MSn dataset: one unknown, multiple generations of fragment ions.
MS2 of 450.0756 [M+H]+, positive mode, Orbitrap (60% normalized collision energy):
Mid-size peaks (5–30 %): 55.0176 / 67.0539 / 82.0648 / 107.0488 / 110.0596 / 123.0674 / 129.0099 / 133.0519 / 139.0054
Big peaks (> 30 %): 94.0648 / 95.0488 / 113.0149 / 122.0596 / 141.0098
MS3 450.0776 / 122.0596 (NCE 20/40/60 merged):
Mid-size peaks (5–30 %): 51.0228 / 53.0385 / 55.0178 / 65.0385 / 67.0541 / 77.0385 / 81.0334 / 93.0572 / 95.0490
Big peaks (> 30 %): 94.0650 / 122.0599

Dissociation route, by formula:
C21H21ClNO6S+, minus C14H13ClO5S gives C7H8NO+
{"formula": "C21H20ClNO6S", "smiles": "COc1ccc(S(=O)(=O)C(CNC(=O)COc2ccc(Cl)cc2)c2ccco2)cc1"}
